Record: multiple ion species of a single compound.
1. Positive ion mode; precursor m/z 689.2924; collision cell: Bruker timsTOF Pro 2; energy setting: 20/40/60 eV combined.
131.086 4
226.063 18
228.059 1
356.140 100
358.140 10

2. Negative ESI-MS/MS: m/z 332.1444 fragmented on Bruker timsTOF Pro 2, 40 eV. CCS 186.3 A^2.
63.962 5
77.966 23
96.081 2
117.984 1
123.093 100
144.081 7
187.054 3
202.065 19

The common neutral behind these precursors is 333.1516 from 689.2924 as [2M+Na]+, 333.1517 from 332.1444 as [M-H]-.
Deduce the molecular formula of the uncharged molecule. C17H23N3O2S. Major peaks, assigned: from the [M-H]- precursor, 202.065 C7H12N3O2S-; 144.081 C10H10N-; 123.093 C7H11N2-; 77.966 NO2S-; 63.962 O2S-. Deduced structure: Cc1ccc2c(c1)CCC2NS(=O)(=O)c1cnn(CC(C)C)c1.
